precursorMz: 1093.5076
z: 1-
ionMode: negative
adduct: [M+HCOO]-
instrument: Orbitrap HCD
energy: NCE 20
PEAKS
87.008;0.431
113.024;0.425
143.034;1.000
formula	C50H80O23
precursor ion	C51H81O25-
fragments	113.024 C5H5O3-, 87.008 C3H3O3-
diagnostic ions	113.024 = hexuronic-acid or hexose ring fragment
class	Steroids and steroid derivatives
np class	Terpenoids / Steroids / Spirostane steroids
smiles	CC1CCC2(OC1)OC1CC3C4CCC5CC(OC6OC(CO)C(OC7OC(CO)C(O)C(OC8OCC(O)C(O)C8O)C7OC7OC(CO)C(O)C(O)C7O)C(O)C6O)CCC5(C)C4CC(=O)C3(C)C1C2C
name	Terrestrosin D
